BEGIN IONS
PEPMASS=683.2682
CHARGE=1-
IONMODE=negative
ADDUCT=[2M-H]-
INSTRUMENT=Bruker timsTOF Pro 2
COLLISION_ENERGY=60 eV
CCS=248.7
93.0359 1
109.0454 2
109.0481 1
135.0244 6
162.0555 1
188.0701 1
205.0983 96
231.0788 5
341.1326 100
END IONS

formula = C19H19FN2O3
fragments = 205.0983 C11H13N2O2-
name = 2-(2-fluorophenyl)-1-[4-(3-hydroxybenzoyl)piperazin-1-yl]ethan-1-one
smiles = c1(C(=O)N2CCN(C(=O)Cc3ccccc3F)CC2)cccc(O)c1
